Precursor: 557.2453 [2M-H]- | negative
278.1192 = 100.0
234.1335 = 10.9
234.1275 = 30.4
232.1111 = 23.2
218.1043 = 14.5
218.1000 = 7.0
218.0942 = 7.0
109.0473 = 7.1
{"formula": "C15H18FNO3", "precursor_ion": "C30H35F2N2O6-", "fragments": "278.1192 C15H17FNO3-, 218.0942 C13H14O3-", "smiles": "OC(=O)C1C(C)CCCN1C(=O)c1ccc(F)cc1C", "instrument": "Bruker timsTOF Pro 2", "collision_energy": "40 eV", "ccs": "224.9"}
